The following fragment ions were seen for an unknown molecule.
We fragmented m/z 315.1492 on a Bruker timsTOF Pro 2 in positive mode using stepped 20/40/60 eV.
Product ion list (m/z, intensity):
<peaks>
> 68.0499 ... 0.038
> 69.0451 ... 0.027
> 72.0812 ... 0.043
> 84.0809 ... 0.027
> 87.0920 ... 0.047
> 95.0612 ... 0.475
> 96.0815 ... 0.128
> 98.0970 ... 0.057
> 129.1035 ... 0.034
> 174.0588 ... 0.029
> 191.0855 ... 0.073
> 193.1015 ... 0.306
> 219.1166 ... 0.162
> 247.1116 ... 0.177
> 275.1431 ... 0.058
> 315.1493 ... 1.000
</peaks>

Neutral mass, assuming [M+H]+: 315.1492 - 1.0073 = 314.1419 Da.
40 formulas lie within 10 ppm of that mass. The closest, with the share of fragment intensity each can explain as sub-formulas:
C11H16F2N8O +1.3 ppm, 100%
C10H23FN4O4S -1.5 ppm, 100%
C13H22N4O3S +2.1 ppm, 100%
C14H23N2O4P +7.6 ppm, 100%
Fragment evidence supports C13H22N4O3S and C11H16F2N8O equally; accepted formula C13H22N4O3S at +2.1 ppm with RDBE 5.
Interpreting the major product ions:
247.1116 C10H19N2O3S+, loss of C3H4N2
219.1166 C9H19N2O2S+, loss of C4H4N2O
193.1015 C7H17N2O2S+, loss of C6H6N2O
191.0855 C7H15N2O2S+, loss of C6H8N2O
98.0970 C6H12N+, loss of C7H11N3O3S
96.0815 C6H10N+, loss of C7H13N3O3S
95.0612 C5H7N2+, loss of C8H16N2O3S
72.0812 C4H10N+, loss of C9H13N3O3S
68.0499 C4H6N+, loss of C9H17N3O3S
These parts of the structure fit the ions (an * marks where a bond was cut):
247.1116 *C(C)C(=O)N1CCCC(CNS(C)(=O)=O)C1
193.1015 *N1CCCC(CNS(C)(=O)=O)C1
191.0855 *N1CCCC(CNS(C)(=O)=O)C1
98.0970 *CC1CCCN(*)C1
What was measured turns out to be CC(C(=O)N1CCCC(CNS(C)(=O)=O)C1)n1cccn1, i.e. C13H22N4O3S.
